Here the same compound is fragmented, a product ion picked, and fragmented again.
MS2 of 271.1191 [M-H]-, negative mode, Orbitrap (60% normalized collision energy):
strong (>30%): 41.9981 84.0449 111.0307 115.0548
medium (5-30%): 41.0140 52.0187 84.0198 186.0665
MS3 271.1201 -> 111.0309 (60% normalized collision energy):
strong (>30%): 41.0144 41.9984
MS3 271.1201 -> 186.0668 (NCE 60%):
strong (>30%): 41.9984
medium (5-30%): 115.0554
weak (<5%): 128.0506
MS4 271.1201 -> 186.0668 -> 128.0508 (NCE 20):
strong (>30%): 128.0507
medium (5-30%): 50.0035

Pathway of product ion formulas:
C14H15N4O2- -(C11H12O)-> C3H3N4O-
C14H15N4O2- -(C4H7NO)-> C10H8N3O- -(CH2N2O)-> C9H6N-
1. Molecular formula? C14H16N4O2
2. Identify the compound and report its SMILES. O=C(NC(Cc1ccccc1)c1n[nH]c(=O)[nH]1)C1CC1
